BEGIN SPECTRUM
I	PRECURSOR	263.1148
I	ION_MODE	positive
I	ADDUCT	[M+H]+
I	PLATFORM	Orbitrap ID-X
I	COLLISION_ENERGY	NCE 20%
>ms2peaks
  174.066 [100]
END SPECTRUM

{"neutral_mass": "262.1066", "formula": "C12H14N4O3", "fragments": "174.066 C9H8N3O+", "groups": "carboxylic acid, amide, pyrazole", "smiles": "CC(NC(=O)c1cnn(C)c1-n1cccc1)C(=O)O"}
